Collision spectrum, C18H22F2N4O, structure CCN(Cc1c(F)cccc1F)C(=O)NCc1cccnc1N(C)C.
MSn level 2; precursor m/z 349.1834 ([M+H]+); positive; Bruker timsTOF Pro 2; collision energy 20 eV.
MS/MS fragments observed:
dominant [30-100%]: m/z 178.098 [C9H12N3O+] 135.092 123.093
intermediate [5-30%]: m/z 349.185 [C18H23F2N4O+] 172.094 [C9H12F2N+] 127.036 [C7H5F2+]
minor [0-5%]: m/z 198.073 [C10H10F2NO+]
Collision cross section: 179.9
